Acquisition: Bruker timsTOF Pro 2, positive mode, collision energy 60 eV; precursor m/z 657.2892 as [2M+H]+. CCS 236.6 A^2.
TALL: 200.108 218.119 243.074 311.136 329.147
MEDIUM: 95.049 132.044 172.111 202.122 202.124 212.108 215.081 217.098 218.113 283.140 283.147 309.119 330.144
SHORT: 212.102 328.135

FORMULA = C16H19F3N2O2
GROUPS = amide, alcohol, tertiary amine, benzene ring, trifluoromethyl
SMILES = O=C(Nc1cccc2c1CN(CC(F)(F)F)C2)C1(O)CCCC1
NAME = 1-hydroxy-N-[2-(2,2,2-trifluoroethyl)-2,3-dihydro-1H-isoindol-4-yl]cyclopentane-1-carboxamide
